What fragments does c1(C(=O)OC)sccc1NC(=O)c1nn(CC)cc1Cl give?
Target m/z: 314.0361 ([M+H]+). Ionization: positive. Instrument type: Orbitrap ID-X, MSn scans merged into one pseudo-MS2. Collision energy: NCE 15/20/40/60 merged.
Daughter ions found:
66.0099 (5), 72.9839 (35), 73.9791 (10), 128.9849 (81), 146.9956 (13), 151.9800 (4), 157.0162 (100), 175.0269 (41), 282.0099 (90), 296.0255 (4), 314.0360 (7)
